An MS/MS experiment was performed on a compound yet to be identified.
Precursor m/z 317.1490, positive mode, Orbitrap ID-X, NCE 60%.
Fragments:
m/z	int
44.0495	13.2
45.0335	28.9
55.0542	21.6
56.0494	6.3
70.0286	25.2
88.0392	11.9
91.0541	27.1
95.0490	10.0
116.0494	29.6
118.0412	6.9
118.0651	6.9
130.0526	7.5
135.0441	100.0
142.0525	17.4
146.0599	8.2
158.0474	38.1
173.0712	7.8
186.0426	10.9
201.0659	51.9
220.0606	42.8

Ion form [M+H]+; neutral M computed as 317.1490 - 1.0073 = 316.1417.
Got 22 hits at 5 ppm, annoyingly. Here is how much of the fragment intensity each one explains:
C11H21N6O3P +1.4 ppm, 75%
C17H20N2O4 -1.8 ppm, 100%
C10H17FN8O3 +3.0 ppm, 89%
C10H20N8O2S -4.0 ppm, 84%
C17H20N2O4 explains the most fragment signal, so it is taken as the formula (-1.8 ppm, 9 rings plus double bonds).
Formulas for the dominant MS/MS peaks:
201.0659 C11H9N2O2+, loss of C6H12O2
158.0474 C9H6N2O+, loss of C8H15O3
116.0494 C8H6N+, loss of C9H15NO4
91.0541 C7H7+, loss of C10H14N2O4
70.0286 C3H4NO+, loss of C14H17NO3
55.0542 C4H7+, loss of C13H14N2O4
45.0335 C2H5O+, loss of C15H16N2O3
This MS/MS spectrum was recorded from COc1ccccc1-c1cc(C(=O)N2CCOCCC2C)no1, which has the formula C17H20N2O4.
